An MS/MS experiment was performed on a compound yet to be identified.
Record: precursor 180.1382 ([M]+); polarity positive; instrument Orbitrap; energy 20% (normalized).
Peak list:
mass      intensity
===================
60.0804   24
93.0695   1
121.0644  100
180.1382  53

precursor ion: C11H18NO+
fragments: 121.0644 C8H9O+, 60.0804 C3H10N+
neutral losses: C3H9N (trimethylamine) to 121.0644
diagnostic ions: 60.0804 = protonated trimethylamine
formula: C11H18NO+
class: Benzene and substituted derivatives
np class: Alkaloids; Tyrosine alkaloids
groups: phenol, quaternary ammonium, benzene ring
smiles: C[N+](C)(C)CCc1ccc(O)cc1
name: Candicine
